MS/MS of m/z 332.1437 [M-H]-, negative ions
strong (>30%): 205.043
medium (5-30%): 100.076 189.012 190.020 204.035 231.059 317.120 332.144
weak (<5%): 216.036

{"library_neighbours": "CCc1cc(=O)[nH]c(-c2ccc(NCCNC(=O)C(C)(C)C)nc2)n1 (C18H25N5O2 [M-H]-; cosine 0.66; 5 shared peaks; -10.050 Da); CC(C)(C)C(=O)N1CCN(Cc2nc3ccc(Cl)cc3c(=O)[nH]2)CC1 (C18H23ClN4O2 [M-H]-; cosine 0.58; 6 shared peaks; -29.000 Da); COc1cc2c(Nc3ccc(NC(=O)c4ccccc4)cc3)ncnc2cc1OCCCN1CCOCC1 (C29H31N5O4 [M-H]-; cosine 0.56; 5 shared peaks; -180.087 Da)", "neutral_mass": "333.1511", "formula": "C17H23N3O2S", "smiles": "COc1ccc(-c2cnc(SCCNC(=O)C(C)(C)C)[nH]2)cc1", "instrument": "Orbitrap ID-X", "collision_energy": "NCE 30"}
